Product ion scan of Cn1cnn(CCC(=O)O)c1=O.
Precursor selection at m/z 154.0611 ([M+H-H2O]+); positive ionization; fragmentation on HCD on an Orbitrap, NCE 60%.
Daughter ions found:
42.0337 6
43.0289 15
55.0176 44
57.0444 4
58.0284 5
100.0502 100
